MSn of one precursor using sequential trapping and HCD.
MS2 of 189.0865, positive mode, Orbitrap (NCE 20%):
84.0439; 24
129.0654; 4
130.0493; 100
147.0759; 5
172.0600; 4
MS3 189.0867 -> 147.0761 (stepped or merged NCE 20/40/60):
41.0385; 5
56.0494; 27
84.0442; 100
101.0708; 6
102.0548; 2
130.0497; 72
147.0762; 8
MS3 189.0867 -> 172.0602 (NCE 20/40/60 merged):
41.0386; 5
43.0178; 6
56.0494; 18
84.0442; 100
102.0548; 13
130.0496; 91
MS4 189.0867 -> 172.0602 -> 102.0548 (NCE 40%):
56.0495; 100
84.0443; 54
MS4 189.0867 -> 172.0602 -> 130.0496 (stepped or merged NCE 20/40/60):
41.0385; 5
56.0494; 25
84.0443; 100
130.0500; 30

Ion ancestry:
C7H13N2O4+ -(C2H2O)-> C5H11N2O3+
C7H13N2O4+ -(H3N)-> C7H10NO4+ -(C3H2O2)-> C4H8NO2+
C7H13N2O4+ -(H3N)-> C7H10NO4+ -(C2H2O)-> C5H8NO3+
- Adduct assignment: [M+H]+
- Proposed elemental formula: C7H12N2O4
- What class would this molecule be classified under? Carboxylic acids and derivatives / Amino acids, peptides, and analogues
- State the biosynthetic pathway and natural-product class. Amino acids and Peptides > Small peptides
- Best-matching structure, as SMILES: CC(=O)NC(CCC(N)=O)C(=O)O
- Chemical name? N-Acetyl-L-glutamine
- Occurs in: Caenorhabditis elegans
